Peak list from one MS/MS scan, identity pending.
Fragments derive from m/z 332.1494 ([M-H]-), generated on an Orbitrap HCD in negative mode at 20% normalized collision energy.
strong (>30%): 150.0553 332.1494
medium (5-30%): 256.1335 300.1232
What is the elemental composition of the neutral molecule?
C18H23NO5
Candidate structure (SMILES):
CC1(C)C(C(=O)Nc2ccccc2C(=O)OC)CCC1(C)C(=O)O
What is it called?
Benzoic acid, 2-[(3-carboxy-2,2,3-trimethylcyclopentanecarbonyl)amino]-, methyl ester
